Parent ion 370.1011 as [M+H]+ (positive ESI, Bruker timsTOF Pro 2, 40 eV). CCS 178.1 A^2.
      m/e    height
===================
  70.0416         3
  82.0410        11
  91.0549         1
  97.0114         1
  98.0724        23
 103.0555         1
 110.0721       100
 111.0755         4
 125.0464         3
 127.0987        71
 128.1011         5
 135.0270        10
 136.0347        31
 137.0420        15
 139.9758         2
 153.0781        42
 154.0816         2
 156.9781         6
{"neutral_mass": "369.0929", "formula": "C14H19N5O3S2", "groups": "urea; thiophene", "smiles": "CCn1ncnc1CNC(=O)NC1CC(C)S(=O)(=O)c2sccc21"}
